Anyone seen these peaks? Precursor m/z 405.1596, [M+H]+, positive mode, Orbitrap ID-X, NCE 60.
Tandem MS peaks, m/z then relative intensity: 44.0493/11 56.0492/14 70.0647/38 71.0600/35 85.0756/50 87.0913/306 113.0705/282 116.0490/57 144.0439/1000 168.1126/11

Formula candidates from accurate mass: C13H23F3N4O7 (+1.1 ppm), C19H24N4O4S (+1.2 ppm), C16H25FN4O5S (-1.6 ppm), C22H23F3N2S (-2.7 ppm); 77 CHNOPSFCl formulas within 5 ppm. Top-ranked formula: C19H24N4O4S. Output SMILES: CSCCC(NC(=O)N1CCN(C(=O)c2c[nH]c3ccccc23)CC1)C(=O)O.
